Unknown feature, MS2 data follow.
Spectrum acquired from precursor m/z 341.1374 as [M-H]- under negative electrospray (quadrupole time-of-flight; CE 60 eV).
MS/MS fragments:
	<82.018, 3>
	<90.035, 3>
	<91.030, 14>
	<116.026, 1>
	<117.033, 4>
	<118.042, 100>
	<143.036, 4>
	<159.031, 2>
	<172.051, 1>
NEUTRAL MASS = 342.1440
FRAGMENTS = 143.036 C7H3N4-; 118.042 C6H4N3-; 91.030 C5H3N2-
FORMULA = C16H18N6O3
RDBE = 11
GROUPS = amide, pyrazole
SMILES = CCn1cc(OC2COCC2NC(=O)c2cnn3ccncc23)cn1
